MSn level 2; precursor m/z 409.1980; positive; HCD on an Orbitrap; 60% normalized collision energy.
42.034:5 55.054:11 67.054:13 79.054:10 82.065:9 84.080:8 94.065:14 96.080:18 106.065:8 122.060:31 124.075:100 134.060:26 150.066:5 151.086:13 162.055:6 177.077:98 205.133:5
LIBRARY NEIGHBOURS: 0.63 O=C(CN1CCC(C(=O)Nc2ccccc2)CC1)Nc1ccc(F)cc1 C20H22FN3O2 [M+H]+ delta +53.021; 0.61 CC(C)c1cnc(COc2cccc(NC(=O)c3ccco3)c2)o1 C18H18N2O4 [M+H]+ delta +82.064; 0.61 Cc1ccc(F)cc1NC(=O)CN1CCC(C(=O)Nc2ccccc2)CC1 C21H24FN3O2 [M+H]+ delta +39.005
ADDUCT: [M+H]+
FORMULA: C21H24N6O3
FRAGMENTS: 177.077 C8H9N4O+; 124.075 C7H10NO+; 122.060 C7H8NO+
DIAGNOSTIC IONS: 84.080 = tetrahydropyridinium (piperidine type)
SMILES: Cn1cc(-c2cnc(OC3CCN(C(=O)c4noc5c4CCCC5)CC3)nc2)cn1
